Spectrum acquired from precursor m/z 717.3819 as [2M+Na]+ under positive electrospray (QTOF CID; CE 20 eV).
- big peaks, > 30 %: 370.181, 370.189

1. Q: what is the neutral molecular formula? C17H25N5O3
